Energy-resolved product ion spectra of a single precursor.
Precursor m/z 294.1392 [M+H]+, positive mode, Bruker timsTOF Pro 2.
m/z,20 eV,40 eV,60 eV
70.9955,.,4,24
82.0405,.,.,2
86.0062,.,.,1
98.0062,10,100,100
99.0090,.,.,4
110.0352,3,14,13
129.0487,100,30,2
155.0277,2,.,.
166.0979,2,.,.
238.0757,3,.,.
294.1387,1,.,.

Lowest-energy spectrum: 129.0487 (C5H9N2S+) on top. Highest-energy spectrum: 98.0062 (C4H4NS+) on top.
- Main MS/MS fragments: 129.0487 C5H9N2S+; 110.0352 C4H4N3O+; 98.0062 C4H4NS+
- Formula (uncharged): C13H19N5OS
- Structure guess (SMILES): CN(Cc1cscn1)C(=O)Nc1cnn(C(C)(C)C)c1
